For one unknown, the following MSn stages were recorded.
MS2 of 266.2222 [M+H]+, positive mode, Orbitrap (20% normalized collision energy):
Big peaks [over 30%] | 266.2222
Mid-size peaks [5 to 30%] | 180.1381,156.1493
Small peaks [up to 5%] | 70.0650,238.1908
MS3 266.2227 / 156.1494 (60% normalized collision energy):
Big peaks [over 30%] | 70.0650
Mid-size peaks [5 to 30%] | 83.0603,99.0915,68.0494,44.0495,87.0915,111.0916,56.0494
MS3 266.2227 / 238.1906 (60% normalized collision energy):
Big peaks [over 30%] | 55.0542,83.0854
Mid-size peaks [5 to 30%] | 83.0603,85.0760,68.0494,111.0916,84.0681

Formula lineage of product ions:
C15H28N3O+, minus C7H10O gives C8H18N3+
C15H28N3O+, minus C2H4 gives C13H24N3O+
{"formula": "C15H27N3O", "smiles": "N1CCN(C2CCN(C(=O)CC3CCCC3)C2)CC1"}
